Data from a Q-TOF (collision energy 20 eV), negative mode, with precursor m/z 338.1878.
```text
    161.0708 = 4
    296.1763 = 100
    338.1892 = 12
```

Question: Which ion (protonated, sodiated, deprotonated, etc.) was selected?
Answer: [M-H]-
Question: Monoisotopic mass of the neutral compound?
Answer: 339.1947
Question: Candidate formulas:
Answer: C20H25N3O2 (+1.2 ppm), C15H28F3N3S (-1.6 ppm), C14H31Cl2N5 (-1.7 ppm), C13H22FN9O (+5.7 ppm); 29 CHNOPSFCl formulas within 10 ppm
Question: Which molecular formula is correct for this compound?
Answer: C20H25N3O2
Question: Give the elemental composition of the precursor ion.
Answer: C20H24N3O2-
Question: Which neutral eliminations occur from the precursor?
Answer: C2H2O (ketene) to 296.1763
Question: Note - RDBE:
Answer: 10
Question: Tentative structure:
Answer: CC(=O)Nc1ccc(C)cc1NCC(=O)N(c1ccccc1)C(C)C
